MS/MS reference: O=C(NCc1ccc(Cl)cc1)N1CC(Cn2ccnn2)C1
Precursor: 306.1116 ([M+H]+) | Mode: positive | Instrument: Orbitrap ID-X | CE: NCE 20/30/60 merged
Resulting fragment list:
# mass	Relative
56.0494	13
70.0650	19
122.0711	8
125.0151	100
139.0977	9
140.0260	12
165.0771	13
306.1117	91
